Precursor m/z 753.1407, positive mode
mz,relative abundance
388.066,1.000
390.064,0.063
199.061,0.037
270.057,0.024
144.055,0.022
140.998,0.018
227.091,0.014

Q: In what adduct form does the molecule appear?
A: [2M+Na]+
Q: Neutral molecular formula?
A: C17H19NO4S2
Q: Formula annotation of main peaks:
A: 388.066 C17H19NNaO4S2+
Q: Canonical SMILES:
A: COc1ccccc1C(=O)N(Cc1cccs1)C1CCS(=O)(=O)C1
Q: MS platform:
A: Bruker timsTOF Pro 2
Q: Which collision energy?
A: 60 eV
Q: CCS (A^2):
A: 261.2
